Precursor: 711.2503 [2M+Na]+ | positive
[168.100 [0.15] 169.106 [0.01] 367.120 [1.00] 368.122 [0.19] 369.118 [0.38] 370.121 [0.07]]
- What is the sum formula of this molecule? C16H22ClFN2O3
- Major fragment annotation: 367.120 C16H22ClFN2NaO3+, 168.100 C7H15NNaO2+
- Structural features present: alcohol, urea, benzene ring, piperidine, aryl fluoride, aryl chloride
- Structure, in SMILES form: CC(NC(=O)N1CCCC(OCCO)C1)c1c(F)cccc1Cl
- MS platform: Bruker timsTOF Pro 2
- CE: 60 eV
- Collision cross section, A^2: 247.0
